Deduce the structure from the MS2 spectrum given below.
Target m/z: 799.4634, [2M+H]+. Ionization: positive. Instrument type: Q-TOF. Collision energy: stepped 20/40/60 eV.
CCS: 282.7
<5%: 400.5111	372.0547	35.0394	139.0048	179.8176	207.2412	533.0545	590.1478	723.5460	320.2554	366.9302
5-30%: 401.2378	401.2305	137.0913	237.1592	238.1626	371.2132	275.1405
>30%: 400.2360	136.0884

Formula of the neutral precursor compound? C21H29N5O3. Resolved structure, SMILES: COc1cc(NC2CCN(C(=O)C3NCCc4c3cnn4C)CC2)cc(OC)c1.
